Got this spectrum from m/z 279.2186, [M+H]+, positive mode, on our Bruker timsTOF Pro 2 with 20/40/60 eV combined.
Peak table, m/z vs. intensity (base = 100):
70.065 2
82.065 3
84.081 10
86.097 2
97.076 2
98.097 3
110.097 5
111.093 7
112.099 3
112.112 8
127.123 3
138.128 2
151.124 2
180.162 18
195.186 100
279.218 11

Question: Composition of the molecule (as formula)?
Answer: C15H26N4O
Question: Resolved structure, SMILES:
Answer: Cc1nnc(C(C)N2CCN(C3CCCC3)C(C)C2)o1
